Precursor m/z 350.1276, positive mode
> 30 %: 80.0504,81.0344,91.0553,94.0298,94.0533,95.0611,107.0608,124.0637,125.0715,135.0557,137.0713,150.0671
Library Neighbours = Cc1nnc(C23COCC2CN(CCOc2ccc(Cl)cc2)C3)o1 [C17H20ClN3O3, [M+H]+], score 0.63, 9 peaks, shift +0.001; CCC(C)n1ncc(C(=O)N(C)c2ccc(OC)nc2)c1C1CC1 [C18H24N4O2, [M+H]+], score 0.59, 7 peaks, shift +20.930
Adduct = [M+H]+
Candidate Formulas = C17H20ClN3O3 (+2.9 ppm), C16H17F2N5S (+8.7 ppm), C11H25Cl2N3O5 (+9.2 ppm); 82 CHNOPSFCl formulas within 10 ppm
Formula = C17H20ClN3O3
Groups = tertiary amine; benzene ring; pyrrolidine; aryl chloride
Smiles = Cc1nnc(C23COCC2CN(CCOc2ccccc2Cl)C3)o1
Instrument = Bruker timsTOF Pro 2
Collision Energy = 60 eV
Ccs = 179.5
